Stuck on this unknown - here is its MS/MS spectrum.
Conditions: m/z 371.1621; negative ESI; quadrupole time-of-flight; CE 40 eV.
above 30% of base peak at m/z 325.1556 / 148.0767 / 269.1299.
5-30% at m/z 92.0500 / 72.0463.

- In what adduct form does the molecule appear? [M+HCOO]-
- State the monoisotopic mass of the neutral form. 326.1630
- Which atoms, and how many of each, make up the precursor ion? C20H23N2O5-
- Peak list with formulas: 325.1556 C19H21N2O3-; 269.1299 C16H17N2O2-; 148.0767 C9H10NO-
- Give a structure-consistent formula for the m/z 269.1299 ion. C16H17N2O2-
- Losses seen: CH2O2 (formic acid from the adduct) to 325.1556
- Formula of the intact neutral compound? C19H22N2O3
- Index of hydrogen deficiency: 10
- Groups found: amide; benzene ring
- Identity: N-[3-(ethoxymethyl)phenyl]-3-propanamidobenzamide
- Give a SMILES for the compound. CCOCc1cccc(NC(=O)c2cccc(NC(=O)CC)c2)c1
